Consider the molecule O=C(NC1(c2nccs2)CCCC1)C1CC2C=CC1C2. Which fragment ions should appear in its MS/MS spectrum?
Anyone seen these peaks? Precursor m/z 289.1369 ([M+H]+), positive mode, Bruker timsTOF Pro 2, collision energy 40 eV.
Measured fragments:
>30%: 152.054 [C8H10NS+]
5-30%: 86.006 [C3H4NS+]	91.055 [C7H7+]	93.070 [C7H9+]	154.050
<5%: 77.039 [C6H5+]	79.054 [C6H7+]	124.022 [C6H6NS+]
Collision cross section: 164.7
